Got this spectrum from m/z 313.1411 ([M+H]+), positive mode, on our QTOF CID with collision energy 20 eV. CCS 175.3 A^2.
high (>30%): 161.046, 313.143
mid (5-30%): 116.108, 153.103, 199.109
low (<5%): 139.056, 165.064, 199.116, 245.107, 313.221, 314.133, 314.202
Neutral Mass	312.1335
Precursor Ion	C15H17N6O2+
Fragments	161.046 C7H5N4O+; 153.103 C8H13N2O+
Formula	C15H16N6O2
Rdbe	11
Smiles	Cn1cc(C2OCCC2C(=O)Nc2ccc3nncn3c2)cn1
